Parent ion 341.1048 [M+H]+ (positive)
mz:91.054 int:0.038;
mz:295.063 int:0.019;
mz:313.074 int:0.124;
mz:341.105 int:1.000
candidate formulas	C10H18F5N2O3P (0.0 ppm), C19H17ClN2O2 (-1.0 ppm), C13H22Cl2F4O (-2.5 ppm), C7H19F3N6O2S2 (+3.6 ppm); 44 CHNOPSFCl formulas within 5 ppm
formula	C19H17ClN2O2
smiles	c1ccc(CNc2c(C(=O)OCC)cnc3c(Cl)cccc23)cc1
instrument	Orbitrap ID-X
collision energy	NCE 20
